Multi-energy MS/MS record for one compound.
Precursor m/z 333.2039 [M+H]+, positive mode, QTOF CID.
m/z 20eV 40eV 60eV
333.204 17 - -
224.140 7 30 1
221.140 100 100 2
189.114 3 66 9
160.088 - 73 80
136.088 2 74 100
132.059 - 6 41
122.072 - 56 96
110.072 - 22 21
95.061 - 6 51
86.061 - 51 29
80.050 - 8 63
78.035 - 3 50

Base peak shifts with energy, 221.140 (C11H17N4O+) first, then 136.088 (C7H10N3+) at the top of the ramp.
What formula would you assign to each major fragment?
224.140 C11H18N3O2+; 221.140 C11H17N4O+; 189.114 C10H13N4+; 160.088 C9H10N3+; 136.088 C7H10N3+; 122.072 C6H8N3+; 110.072 C5H8N3+; 95.061 C5H7N2+
Chemical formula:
C16H24N6O2
SMILES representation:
COC1CC(c2nc(C3CC3)n[nH]2)N(Cc2noc(C(C)C)n2)C1
